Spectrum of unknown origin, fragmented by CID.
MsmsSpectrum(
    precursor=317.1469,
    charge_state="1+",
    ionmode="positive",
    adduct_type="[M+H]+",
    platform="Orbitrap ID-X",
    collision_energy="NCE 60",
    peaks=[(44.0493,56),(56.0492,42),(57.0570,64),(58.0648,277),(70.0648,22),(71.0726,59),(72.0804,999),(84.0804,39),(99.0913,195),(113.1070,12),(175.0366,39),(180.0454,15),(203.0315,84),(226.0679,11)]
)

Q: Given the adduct [M+H]+, what is the neutral mass? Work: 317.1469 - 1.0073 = 316.1396 Da.
Only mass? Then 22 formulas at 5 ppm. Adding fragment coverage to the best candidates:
C13H16N8O2 0.0 ppm, 99%
C9H21FN4O7 +0.6 ppm, 99%
C15H19F3N2O2 -0.8 ppm, 100%
C10H25N2O7P -1.0 ppm, 99%
Equally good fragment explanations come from C15H19F3N2O2 and C13H16N8O2. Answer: C15H19F3N2O2, with -0.8 ppm error and RDBE 6.
Fragment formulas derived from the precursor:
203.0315 C9H6F3O2+, loss of C6H14N2
99.0913 C5H11N2+, loss of C10H9F3O2
84.0804 C5H10N+, loss of C10H10F3NO2
72.0804 C4H10N+, loss of C11H10F3NO2
71.0726 C4H9N+, loss of C11H11F3NO2
58.0648 C3H8N+, loss of C12H12F3NO2
57.0570 C3H7N+, loss of C12H13F3NO2
56.0492 C3H6N+, loss of C12H14F3NO2
44.0493 C2H6N+, loss of C13H14F3NO2
Assign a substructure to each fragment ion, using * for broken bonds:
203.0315 *Cc1ccc(C(=O)O)cc1C(F)(F)F
Final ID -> CCN1CCN(Cc2ccc(C(=O)O)cc2C(F)(F)F)CC1 | C15H19F3N2O2
